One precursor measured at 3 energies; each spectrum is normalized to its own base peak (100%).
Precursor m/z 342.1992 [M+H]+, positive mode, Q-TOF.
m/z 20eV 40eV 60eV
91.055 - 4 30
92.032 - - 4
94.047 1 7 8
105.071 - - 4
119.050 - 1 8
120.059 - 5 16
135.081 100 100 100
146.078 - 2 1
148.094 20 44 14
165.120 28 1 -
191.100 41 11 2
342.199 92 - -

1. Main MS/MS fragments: 191.100 C8H13F2N2O+; 165.120 C7H15F2N2+; 148.094 C7H12F2N+; 135.081 C9H11O+
2. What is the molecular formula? C17H25F2N3O2
3. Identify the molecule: 1-[1-(2,2-difluoroethyl)piperidin-4-yl]-3-[(4-methoxy-3-methylphenyl)methyl]urea
4. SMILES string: COc1ccc(CNC(=O)NC2CCN(CC(F)F)CC2)cc1C
